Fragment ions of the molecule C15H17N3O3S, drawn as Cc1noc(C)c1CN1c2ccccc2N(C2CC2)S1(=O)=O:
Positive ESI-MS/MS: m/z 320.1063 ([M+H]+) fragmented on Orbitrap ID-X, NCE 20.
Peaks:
110.0599 [77] C6H8NO+
119.0603 [70]
133.0759 [41]
159.0916 [84] C10H11N2+
171.0917 [78] C11H11N2+
196.0996 [39]
197.1074 [41]
211.0868 [77] C13H11N2O+
228.1134 [76] C13H14N3O+
239.1180 [90] C15H15N2O+
256.1446 [49] C15H18N3O+
320.1064 [100] C15H18N3O3S+
